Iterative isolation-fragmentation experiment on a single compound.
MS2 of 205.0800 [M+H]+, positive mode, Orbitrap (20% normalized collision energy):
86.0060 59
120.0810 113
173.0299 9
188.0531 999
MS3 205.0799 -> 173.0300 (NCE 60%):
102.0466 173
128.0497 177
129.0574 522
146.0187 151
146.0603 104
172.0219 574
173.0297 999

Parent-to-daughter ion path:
C11H13N2S+ -(CH6N)-> C10H7NS+
- What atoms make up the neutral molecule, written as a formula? C11H12N2S
- SMILES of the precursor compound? NC(Cc1ccccc1)c1nccs1
